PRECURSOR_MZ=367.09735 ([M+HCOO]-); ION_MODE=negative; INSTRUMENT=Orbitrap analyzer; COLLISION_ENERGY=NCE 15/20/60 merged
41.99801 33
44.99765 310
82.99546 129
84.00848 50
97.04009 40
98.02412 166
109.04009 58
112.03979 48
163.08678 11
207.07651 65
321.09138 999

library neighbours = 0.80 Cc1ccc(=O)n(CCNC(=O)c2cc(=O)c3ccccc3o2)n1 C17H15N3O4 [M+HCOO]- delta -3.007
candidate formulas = C14H16FN4O2P (-1.1 ppm), C15H18N2O4S (+1.3 ppm), C17H20Cl2N2 (-3.7 ppm); 37 CHNOPSFCl formulas within 5 ppm
formula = C15H18N2O4S
fragments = 207.07651 C10H11N2O3-, 112.03979 C5H6NO2-, 109.04009 C5H5N2O-, 98.02412 C4H4NO2-, 97.04009 C4H5N2O-, 84.00848 C3H2NO2-, 82.99546 C4H3S-, 41.99801 CNO-
smiles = O=C(CN1C(=O)CCC1=O)NC1(c2cccs2)CCOCC1
